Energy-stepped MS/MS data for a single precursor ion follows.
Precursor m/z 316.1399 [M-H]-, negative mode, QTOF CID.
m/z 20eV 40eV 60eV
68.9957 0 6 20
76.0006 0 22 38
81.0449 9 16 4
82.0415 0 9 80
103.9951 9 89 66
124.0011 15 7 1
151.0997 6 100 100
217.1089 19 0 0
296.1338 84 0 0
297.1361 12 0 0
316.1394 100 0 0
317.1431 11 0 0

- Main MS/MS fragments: 296.1338 C13H16F2N5O-; 217.1089 C11H13N4O-; 124.0011 C3HF3NO-; 103.9951 C3F2NO-; 82.0415 C3H4N3-; 81.0449 C4H5N2-; 76.0006 C2F2N-; 68.9957 CF3-
- What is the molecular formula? C13H18F3N5O
- Structure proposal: O=C(NCC(F)(F)F)N1CCCC(c2nncn2C2CC2)C1
